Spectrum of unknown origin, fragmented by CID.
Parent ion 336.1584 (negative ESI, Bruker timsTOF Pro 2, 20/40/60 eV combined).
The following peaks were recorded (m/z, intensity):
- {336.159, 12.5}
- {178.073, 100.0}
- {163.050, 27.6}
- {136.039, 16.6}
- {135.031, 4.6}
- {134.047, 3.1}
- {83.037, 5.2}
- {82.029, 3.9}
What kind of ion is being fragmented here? [M-H]-. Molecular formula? C17H19N7O. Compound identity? N-[1-(1H-1,3-benzodiazol-2-yl)propyl]-5-(methoxymethyl)-[1,2,4]triazolo[1,5-a]pyrimidin-7-amine. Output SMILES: CCC(Nc1cc(COC)nc2ncnn12)c1nc2ccccc2[nH]1.
